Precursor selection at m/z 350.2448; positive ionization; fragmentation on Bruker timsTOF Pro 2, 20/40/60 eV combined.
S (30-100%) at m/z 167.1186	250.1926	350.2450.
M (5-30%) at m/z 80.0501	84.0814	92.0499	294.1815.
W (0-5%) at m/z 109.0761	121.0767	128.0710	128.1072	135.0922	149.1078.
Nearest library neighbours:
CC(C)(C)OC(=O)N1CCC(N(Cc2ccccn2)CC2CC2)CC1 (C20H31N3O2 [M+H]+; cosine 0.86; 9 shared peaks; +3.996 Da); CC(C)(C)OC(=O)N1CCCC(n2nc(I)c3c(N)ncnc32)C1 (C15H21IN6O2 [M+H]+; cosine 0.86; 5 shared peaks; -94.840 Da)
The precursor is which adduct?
[M+H]+
Candidate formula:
C19H31N3O3
Product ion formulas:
294.1815 C15H24N3O3+; 250.1926 C14H24N3O+; 167.1186 C9H15N2O+; 121.0767 C7H9N2+; 92.0499 C6H6N+; 84.0814 C5H10N+; 80.0501 C5H6N+
Propose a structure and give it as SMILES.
CC(C)(C)OC(=O)N1CCC(N(CCCO)Cc2ccccn2)CC1
